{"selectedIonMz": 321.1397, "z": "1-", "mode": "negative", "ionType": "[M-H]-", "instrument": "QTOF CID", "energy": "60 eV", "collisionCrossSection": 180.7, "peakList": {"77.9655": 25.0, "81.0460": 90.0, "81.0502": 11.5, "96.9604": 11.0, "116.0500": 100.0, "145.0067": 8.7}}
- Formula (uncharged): C15H22N4O2S
- What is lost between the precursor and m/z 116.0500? C7H15N3O2S
- Can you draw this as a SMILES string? c1cccc(N(CC)CCNS(=O)(=O)c2cnn(C)c2)c1C
